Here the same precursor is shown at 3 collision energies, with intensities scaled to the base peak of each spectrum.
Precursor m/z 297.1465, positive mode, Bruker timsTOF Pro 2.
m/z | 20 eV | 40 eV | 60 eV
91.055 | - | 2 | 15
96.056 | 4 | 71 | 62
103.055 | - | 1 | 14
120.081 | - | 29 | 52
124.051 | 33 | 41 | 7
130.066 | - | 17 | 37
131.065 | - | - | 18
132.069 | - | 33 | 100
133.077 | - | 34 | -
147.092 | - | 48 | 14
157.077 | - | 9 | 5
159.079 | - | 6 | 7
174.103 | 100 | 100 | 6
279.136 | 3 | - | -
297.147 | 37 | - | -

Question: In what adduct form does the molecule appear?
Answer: [M+H]+
Question: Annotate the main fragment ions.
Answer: 174.103 C10H12N3+, 124.051 C5H6N3O+, 96.056 C4H6N3+, 91.055 C7H7+
Question: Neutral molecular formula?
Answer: C15H16N6O
Question: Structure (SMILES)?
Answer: Cc1ccccc1-n1nccc1NC(=O)CCc1nnc[nH]1
